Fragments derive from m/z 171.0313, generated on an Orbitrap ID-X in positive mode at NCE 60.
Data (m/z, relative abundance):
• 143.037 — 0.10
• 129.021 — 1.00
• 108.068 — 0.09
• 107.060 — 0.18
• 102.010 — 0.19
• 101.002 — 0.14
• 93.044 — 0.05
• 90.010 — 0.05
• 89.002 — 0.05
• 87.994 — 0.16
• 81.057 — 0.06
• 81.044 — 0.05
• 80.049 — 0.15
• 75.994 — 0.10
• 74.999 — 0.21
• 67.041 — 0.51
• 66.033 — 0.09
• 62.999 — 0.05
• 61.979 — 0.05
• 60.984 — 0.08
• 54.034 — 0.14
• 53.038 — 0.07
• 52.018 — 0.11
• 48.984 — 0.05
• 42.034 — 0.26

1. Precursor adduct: [M+H-H2O]+
2. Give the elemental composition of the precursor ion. C7H8ClN2O+
3. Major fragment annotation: 129.021 C5H6ClN2+, 107.060 C6H7N2+, 80.049 C5H6N+
4. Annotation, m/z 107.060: C6H7N2+
5. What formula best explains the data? C7H9ClN2O2
6. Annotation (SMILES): Cn1cc(Cl)c(CCC(=O)O)n1
